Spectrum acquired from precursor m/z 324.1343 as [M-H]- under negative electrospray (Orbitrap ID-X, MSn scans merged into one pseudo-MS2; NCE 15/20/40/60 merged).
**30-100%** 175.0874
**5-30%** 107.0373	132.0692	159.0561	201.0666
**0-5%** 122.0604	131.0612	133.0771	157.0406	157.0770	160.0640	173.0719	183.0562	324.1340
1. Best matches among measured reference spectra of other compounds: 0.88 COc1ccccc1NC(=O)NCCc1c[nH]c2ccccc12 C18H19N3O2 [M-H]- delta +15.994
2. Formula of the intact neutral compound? C18H19N3O3
3. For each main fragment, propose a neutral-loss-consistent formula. 175.0874 C10H11N2O-, 132.0692 C8H8N2-, 107.0373 C6H5NO-
4. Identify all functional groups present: amide; methoxy; urea; benzene ring
5. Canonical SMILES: COc1ccc(NC(=O)Nc2ccc3c(c2)CCN3C(C)=O)cc1
6. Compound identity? 1-(1-acetylindolin-5-yl)-3-(4-methoxyphenyl)urea
